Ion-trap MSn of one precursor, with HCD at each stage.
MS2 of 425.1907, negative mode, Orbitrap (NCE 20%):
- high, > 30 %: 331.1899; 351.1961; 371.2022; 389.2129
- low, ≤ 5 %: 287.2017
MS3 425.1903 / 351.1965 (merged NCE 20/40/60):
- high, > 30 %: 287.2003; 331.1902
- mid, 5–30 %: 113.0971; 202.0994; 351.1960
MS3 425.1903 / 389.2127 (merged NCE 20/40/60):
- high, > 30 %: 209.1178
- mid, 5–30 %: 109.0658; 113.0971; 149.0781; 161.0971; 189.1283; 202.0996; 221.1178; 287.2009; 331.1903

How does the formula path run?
C20H32ClF2O5-, minus ClFH4O gives C20H28FO4-
C20H32ClF2O5-, minus ClH gives C20H31F2O5-
By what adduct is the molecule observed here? [M+Cl]-
Which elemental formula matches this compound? C20H32F2O5
Structure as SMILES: CCCCC(F)(F)C1(O)CCC2C(CC(=O)C2CCCCCCC(=O)O)O1
Compound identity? Lubiprostone
